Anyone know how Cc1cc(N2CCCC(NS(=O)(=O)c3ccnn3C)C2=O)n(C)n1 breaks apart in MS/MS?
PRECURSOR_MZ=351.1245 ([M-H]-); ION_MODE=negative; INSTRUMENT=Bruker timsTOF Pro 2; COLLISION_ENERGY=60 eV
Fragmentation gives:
- large (above 30% of base peak): 77.9652 [NO2S-] 81.0453 [C4H5N2-] 145.0079 [C4H5N2O2S-] 160.0186 [C4H6N3O2S-]
- medium (5-30%): 95.0485 110.0719 [C5H8N3-]
- small (below 5%): 96.0561 [C4H6N3-] 212.0499 [C8H10N3O2S-]
CCS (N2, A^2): 181.1
